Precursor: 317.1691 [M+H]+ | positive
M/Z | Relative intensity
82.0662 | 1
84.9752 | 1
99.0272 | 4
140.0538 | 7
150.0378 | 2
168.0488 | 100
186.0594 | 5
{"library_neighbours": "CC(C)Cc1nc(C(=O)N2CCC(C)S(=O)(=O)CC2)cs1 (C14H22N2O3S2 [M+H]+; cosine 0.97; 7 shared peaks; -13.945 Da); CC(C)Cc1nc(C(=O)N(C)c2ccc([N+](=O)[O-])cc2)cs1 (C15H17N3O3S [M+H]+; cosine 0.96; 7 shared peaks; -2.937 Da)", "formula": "C18H24N2OS", "fragments": "168.0488 C8H10NOS+; 140.0538 C7H10NS+", "smiles": "CC(C)Cc1nc(C(=O)N(C)c2ccccc2C(C)C)cs1", "name": "N-methyl-2-(2-methylpropyl)-N-[2-(propan-2-yl)phenyl]-1,3-thiazole-4-carboxamide", "instrument": "Bruker timsTOF Pro 2", "collision_energy": "40 eV"}
